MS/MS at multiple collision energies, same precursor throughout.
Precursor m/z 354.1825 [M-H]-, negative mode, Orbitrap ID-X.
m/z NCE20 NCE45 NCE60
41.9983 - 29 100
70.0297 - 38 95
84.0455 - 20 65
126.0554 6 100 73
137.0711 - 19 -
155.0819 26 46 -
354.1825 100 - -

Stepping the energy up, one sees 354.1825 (C20H24N3O3-) lose its lead to 41.9983 (CNO-).
fragments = 155.0819 C7H11N2O2-; 137.0711 C7H9N2O-; 126.0554 C6H8NO2-; 84.0455 C4H6NO-; 70.0297 C3H4NO-; 41.9983 CNO-
formula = C20H25N3O3
smiles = CC1(C(=O)NC2CC(=O)N(C3CC3c3ccccc3)C2)CCC(=O)NC1
